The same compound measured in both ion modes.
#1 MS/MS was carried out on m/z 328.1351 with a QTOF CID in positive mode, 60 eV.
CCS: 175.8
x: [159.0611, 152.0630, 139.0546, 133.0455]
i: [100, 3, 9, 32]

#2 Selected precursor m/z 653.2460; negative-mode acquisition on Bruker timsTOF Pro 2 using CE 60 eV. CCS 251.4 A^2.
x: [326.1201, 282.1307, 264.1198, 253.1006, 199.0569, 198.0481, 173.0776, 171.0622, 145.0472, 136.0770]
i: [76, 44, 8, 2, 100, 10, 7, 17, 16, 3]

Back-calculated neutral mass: 327.1278 from 328.1351 as [M+H]+, 327.1266 from 653.2460 as [2M-H]-.
Q: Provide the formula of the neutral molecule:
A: C19H18FNO3
Q: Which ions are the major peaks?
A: from the [M+H]+ precursor, 159.0611 C11H8F+; 139.0546 C11H7+
Q: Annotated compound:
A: (1R,5S,6R)-3-[3-(4-fluoronaphthalen-1-yl)propanoyl]-3-azabicyclo[3.1.0]hexane-6-carboxylic acid
Q: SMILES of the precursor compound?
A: O=C(O)C1C2CN(C(=O)CCc3ccc(F)c4ccccc34)CC21
